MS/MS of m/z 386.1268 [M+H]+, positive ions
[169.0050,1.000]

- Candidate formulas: C20H20ClN3O3 (+0.5 ppm), C10H18ClF2N9O3 (+1.6 ppm), C11H24N5O6PS (+2.7 ppm), C10H17F6N5O4 (+2.7 ppm), C17H27Cl2F2NS (-3.7 ppm); 60 CHNOPSFCl formulas within 5 ppm
- Molecular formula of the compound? C20H20ClN3O3
- Parent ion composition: C20H21ClN3O3+
- What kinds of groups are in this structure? amide; methoxy; benzene ring; aryl chloride
- Write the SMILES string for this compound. C(C)(C)N(Cc1nc(-c2ccccc2)no1)C(=O)c1cc(Cl)ccc1OC
- Which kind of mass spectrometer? Orbitrap ID-X
- Energy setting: NCE 20%
